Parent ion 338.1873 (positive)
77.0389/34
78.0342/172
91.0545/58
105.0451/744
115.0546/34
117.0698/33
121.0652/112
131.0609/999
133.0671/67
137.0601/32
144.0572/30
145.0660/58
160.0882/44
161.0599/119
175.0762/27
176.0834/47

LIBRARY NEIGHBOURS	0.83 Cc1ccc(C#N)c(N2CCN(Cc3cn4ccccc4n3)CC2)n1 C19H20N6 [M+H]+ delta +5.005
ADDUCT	[M+H]+
CANDIDATE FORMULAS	C11H25FN7O2P (+2.6 ppm), C20H23N3O2 (+3.0 ppm), C10H21F2N9O2 (+4.1 ppm), C12H27N5O4S (+4.9 ppm); 29 CHNOPSFCl formulas within 10 ppm
FORMULA	C20H23N3O2
DIAGNOSTIC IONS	91.0545 = benzyl/tropylium; 77.0389 = phenyl
SMILES	c1(CN2CCCC2c2ccc(OC)cc2OC)cn2ccccc2n1
INSTRUMENT	Bruker timsTOF Pro 2
COLLISION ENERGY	60 eV
CCS	181.0
